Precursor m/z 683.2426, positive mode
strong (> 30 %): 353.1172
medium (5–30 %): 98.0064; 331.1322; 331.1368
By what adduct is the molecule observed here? [2M+Na]+. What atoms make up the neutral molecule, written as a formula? C15H18N6OS. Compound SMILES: CN(Cc1nccs1)C(=O)c1cc(C(C)(C)C)n2ncnc2n1. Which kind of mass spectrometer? Bruker timsTOF Pro 2. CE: 60 eV. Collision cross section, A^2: 251.0.
